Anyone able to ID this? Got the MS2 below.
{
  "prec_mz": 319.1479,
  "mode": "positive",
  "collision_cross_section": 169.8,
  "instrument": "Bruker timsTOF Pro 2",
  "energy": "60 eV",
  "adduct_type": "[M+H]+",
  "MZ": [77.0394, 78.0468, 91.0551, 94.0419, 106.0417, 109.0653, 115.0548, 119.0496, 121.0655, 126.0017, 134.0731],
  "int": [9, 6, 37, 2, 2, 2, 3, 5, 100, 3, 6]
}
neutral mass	318.1402
precursor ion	C17H23N2O2S+
fragments	134.0731 C9H10O+; 126.0017 C5H4NOS+; 121.0655 C8H9O+; 119.0496 C8H7O+; 91.0551 C7H7+; 78.0468 C6H6+; 77.0394 C6H5+
diagnostic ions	121.0655 = methoxybenzyl; 91.0551 = benzyl/tropylium; 77.0394 = phenyl
formula	C17H22N2O2S
rdbe	8
groups	amide, methoxy, benzene ring
smiles	CCN(C(=O)c1csnc1C)C(C)Cc1ccc(OC)cc1
